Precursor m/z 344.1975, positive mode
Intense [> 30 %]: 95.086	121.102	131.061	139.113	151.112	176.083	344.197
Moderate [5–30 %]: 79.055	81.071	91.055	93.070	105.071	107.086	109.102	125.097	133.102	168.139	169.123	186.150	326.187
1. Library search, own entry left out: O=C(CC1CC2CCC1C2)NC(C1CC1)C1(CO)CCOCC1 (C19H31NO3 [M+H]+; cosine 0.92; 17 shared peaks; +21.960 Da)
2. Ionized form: [M+H]+
3. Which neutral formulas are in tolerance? C12H25N9OS (-0.2 ppm), C19H25N3O3 (+1.8 ppm), C19H28ClF2N (+7.0 ppm), C15H21N9O (+9.7 ppm); 40 CHNOPSFCl formulas within 10 ppm
4. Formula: C19H25N3O3
5. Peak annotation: 176.083 C9H10N3O+; 139.113 C9H15O+; 131.061 C8H7N2+; 121.102 C9H13+; 95.086 C7H11+
6. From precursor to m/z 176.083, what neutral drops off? C10H16O2
7. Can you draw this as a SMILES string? N(CC(=O)NC(C1CC1)C1(CO)CCOCC1)c1ccc(C#N)cc1
8. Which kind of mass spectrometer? Bruker timsTOF Pro 2
9. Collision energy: 20 eV
10. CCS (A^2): 188.7
